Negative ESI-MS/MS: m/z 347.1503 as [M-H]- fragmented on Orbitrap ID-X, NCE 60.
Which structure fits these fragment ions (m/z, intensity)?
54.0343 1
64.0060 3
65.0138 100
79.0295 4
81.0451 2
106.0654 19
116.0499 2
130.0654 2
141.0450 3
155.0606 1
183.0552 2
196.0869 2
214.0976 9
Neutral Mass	348.1586
Fragments	214.0976 C12H12N3O-; 106.0654 C7H8N-; 79.0295 C4H3N2-
Formula	C20H20N4O2
Smiles	Cc1ccccc1NC(=O)c1cc(C(=O)Nc2ccccc2C)n(C)n1
